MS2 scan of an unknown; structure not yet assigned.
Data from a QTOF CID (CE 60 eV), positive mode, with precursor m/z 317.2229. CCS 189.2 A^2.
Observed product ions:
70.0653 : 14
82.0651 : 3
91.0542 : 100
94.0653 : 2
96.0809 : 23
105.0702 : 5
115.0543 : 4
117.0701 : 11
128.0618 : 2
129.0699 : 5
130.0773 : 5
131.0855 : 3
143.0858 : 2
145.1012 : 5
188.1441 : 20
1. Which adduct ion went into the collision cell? [M+H]+
2. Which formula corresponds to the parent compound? C19H28N2O2
3. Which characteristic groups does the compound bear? amide, tertiary amine, benzene ring, piperidine
4. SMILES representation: O=C(CN1CCC(Cc2ccccc2)CC1)NC1CCOCC1
5. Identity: 2-(4-benzylpiperidin-1-yl)-N-(oxan-4-yl)acetamide
